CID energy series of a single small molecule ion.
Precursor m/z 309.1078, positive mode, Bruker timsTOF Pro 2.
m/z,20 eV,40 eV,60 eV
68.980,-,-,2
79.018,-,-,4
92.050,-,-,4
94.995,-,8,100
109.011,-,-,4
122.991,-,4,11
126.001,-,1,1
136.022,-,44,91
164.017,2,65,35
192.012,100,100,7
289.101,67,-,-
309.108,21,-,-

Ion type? [M+H]+. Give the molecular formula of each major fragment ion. 289.101 C15H17N2O2S+, 192.012 C9H6NO2S+. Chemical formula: C15H17FN2O2S. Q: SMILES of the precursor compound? Cc1nc(-c2cc(C(=O)N3CCCC(C)(F)C3)co2)cs1.
